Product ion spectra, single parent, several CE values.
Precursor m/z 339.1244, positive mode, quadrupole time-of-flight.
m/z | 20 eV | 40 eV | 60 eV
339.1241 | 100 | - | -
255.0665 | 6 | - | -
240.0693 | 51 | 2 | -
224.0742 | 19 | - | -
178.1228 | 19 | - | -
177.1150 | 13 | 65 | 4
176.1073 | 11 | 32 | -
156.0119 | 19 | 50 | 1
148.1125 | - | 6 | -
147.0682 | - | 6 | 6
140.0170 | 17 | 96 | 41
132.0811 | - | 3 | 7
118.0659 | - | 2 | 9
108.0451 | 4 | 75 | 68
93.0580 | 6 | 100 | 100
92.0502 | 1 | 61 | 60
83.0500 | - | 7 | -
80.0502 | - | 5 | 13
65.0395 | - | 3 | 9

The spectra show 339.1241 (C13H19N6O3S+) as the strongest signal at low energy, with 93.0580 (C6H7N+) taking its place at high energy.
Question: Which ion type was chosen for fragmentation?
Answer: [M+H]+
Question: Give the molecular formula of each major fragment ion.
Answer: 240.0693 C11H14NO3S+; 224.0742 C11H14NO2S+; 178.1228 C11H16NO+; 176.1073 C11H14NO+; 156.0119 C6H6NO2S+; 140.0170 C6H6NOS+; 93.0580 C6H7N+; 92.0502 C6H6N+
Question: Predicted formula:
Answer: C13H18N6O3S
Question: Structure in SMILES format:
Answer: CCC(C)C(=O)Nc1ccc(S(=O)(=O)Nc2nnn(C)n2)cc1
